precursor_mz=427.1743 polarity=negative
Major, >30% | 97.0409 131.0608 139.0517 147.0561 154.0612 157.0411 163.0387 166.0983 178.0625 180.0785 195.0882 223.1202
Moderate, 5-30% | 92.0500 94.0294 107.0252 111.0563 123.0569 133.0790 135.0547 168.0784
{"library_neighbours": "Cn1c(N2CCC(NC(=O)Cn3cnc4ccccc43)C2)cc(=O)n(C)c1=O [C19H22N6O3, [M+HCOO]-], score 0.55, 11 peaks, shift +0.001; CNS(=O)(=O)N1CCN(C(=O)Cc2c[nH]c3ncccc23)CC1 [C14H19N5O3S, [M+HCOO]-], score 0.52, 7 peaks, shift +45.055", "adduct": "[M+HCOO]-", "candidate_formulas": "C14H25F3N6OS (-0.4 ppm), C18H26F4O4 (-1.6 ppm), C19H22N6O3 (+2.0 ppm), C11H27ClN10OS (-4.6 ppm), C20H31O3PS (+7.7 ppm); 82 CHNOPSFCl formulas within 10 ppm", "formula": "C19H22N6O3", "smiles": "Cn1c(N2CCC(NC(=O)Cc3cnn4ccccc34)C2)cc(=O)n(C)c1=O", "instrument": "Bruker timsTOF Pro 2", "collision_energy": "60 eV", "ccs": "201.2"}
